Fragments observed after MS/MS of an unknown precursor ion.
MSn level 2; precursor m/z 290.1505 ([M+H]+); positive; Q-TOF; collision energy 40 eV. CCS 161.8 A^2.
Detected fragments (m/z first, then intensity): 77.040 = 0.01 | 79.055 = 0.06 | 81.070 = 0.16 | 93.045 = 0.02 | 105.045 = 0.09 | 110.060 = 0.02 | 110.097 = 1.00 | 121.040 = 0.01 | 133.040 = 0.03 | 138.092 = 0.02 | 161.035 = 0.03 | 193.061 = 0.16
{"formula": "C15H19N3O3", "smiles": "N(C(=O)CN1CC2CCC2C1)c1cccc(C(=O)OC)n1"}
